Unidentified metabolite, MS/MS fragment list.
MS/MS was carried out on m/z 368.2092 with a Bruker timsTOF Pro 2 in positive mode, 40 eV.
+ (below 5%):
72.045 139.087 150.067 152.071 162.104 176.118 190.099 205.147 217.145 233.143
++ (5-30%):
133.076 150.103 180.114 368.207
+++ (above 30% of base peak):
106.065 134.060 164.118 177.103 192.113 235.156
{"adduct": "[M+H]+", "formula": "C20H25N5O2", "smiles": "Cc1ccc(CC(=O)N2CCOC(c3ccnc(N4CCCC4)n3)C2)cn1", "name": "2-(6-methylpyridin-3-yl)-1-{2-[2-(pyrrolidin-1-yl)pyrimidin-4-yl]morpholin-4-yl}ethan-1-one"}
